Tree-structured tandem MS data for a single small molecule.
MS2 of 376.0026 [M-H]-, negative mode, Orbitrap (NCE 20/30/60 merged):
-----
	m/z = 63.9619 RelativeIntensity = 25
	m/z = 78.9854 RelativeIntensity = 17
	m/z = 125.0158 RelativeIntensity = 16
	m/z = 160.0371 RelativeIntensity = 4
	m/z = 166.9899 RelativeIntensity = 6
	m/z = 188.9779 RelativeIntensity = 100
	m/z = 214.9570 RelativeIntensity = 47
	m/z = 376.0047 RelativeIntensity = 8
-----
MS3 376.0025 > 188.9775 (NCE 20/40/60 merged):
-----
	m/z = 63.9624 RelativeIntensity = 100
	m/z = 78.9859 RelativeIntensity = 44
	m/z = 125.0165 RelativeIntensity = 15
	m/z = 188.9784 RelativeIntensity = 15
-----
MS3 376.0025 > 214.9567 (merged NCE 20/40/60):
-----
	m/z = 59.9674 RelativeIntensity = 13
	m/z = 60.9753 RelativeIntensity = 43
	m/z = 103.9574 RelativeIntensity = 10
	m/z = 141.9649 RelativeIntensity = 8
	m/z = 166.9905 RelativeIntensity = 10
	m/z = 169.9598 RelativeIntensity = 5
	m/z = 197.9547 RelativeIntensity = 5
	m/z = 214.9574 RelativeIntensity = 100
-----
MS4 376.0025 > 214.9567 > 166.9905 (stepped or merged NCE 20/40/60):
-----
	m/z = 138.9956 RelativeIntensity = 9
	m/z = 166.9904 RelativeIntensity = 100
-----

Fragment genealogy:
C15H10ClF3NO3S- -(C8H4F3NO)-> C7H6ClO2S-
C15H10ClF3NO3S- -(C7H6F3N)-> C8H4ClO3S- -(OS)-> C8H4ClO2-
Q: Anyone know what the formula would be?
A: C15H11ClF3NO3S
Q: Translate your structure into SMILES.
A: N(C(=O)CS(=O)(=O)c1ccc(Cl)cc1)c1ccc(C(F)(F)F)cc1
